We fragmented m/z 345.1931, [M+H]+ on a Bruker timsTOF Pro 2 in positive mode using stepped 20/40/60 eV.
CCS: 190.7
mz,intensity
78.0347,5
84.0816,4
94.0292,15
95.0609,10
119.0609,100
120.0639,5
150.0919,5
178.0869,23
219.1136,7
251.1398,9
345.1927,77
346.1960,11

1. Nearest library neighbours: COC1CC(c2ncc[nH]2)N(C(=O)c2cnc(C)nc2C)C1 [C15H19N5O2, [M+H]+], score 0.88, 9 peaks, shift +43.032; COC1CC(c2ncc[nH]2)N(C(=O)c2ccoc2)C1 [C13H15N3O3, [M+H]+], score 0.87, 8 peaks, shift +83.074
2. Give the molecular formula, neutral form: C18H24N4O3
3. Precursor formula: C18H25N4O3+
4. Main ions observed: 251.1398 C13H19N2O3+, 178.0869 C10H12NO2+, 119.0609 C7H7N2+, 95.0609 C5H7N2+, 94.0292 C5H4NO+
5. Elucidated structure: C(C)(C)Cc1cc(C(=O)N2CC(OC)CC2c2ncc[nH]2)cc(O)n1
